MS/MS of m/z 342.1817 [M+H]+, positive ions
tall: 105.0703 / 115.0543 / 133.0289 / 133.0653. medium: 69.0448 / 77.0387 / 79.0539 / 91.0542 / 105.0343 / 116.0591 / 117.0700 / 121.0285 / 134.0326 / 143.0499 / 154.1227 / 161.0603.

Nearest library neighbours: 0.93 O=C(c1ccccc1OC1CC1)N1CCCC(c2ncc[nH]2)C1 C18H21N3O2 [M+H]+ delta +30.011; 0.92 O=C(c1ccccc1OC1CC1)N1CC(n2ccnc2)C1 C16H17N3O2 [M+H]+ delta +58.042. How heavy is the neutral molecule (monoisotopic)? 341.1739. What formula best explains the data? C19H23N3O3. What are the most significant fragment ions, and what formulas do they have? 133.0653 C9H9O+; 133.0289 C8H5O2+; 115.0543 C9H7+. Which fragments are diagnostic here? 105.0343 = benzoyl, 77.0387 = phenyl. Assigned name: rac-2-cyclopropoxy-N-[(1R,2R)-2-hydroxy-4-[(1H-pyrazol-1-yl)methyl]cyclopentyl]benzamide. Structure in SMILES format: O=C(NC1CC(Cn2cccn2)CC1O)c1ccccc1OC1CC1. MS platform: Bruker timsTOF Pro 2. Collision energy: 40 eV. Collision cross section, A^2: 181.5.
